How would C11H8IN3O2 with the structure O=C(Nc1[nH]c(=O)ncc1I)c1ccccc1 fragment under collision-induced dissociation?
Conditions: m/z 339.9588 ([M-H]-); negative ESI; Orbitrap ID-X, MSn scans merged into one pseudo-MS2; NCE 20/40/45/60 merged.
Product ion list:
low (0-5%) | 156.057; 169.041; 296.952
mid (5-30%) | 41.998 [CNO-]; 65.014 [C3HN2-]; 184.051 [C10H6N3O-]; 192.926 [C3H2IN2-]; 212.046 [C11H6N3O2-]
high (30-100%) | 126.905 [I-]; 145.041; 339.958 [C11H7IN3O2-]
